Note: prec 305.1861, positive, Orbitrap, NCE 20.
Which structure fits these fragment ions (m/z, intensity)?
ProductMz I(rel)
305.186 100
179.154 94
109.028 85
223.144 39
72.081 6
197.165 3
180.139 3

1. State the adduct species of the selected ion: [M+H]+
2. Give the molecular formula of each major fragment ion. 223.144 C12H19N2O2+, 197.165 C11H21N2O+, 179.154 C11H19N2+, 109.028 C6H5O2+, 72.081 C4H10N+
3. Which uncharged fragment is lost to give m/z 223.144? C5H6O
4. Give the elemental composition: C17H24N2O3
5. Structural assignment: O=C(c1ccoc1C)N1CCC(CC(=O)N2CCCC2)CC1
